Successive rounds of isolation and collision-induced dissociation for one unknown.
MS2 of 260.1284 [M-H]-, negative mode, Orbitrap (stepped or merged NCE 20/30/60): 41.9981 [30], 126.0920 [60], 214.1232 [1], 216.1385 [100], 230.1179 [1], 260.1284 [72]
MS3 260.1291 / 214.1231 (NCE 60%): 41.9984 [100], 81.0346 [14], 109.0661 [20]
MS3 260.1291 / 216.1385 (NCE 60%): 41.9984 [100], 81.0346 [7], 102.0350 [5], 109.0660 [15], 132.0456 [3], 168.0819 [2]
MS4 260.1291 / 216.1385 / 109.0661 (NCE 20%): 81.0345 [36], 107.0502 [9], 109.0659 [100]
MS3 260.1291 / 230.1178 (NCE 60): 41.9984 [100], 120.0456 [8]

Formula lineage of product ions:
C15H18NO3-, minus CH2O2 gives C14H16NO-
C15H18NO3-, minus CO2 gives C14H18NO-, minus C7H9N gives C7H9O-
C15H18NO3-, minus CH2O gives C14H16NO2-
{"formula": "C15H19NO3", "smiles": "O=C(CCC1CCC1)NCc1ccc(C(=O)O)cc1"}
